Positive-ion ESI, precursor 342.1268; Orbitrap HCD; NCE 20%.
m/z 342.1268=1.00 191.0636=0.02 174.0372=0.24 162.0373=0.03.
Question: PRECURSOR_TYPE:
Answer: [M+H]+
Question: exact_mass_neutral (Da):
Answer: 341.1198
Question: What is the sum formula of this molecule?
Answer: C18H19N3O2S
Question: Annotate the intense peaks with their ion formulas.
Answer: 174.0372 C10H8NS+
Question: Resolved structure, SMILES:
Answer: Cc1noc(C)c1CCC(=O)NCc1cccnc1-c1cccs1
